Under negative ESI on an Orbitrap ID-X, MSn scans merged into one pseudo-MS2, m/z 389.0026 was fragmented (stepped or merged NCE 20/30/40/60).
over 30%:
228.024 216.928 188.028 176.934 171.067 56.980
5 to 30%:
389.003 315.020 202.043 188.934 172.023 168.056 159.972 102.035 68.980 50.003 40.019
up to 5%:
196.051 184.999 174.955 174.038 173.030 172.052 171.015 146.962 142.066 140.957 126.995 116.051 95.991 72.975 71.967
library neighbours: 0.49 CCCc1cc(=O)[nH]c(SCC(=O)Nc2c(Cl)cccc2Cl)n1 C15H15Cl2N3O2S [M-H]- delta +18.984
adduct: [M-H]-
formula: C17H12Cl2N4OS
precursor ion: C17H11Cl2N4OS-
smiles: n1nc(SCC(=O)Nc2cc(Cl)ccc2Cl)ccc1-c1cccnc1
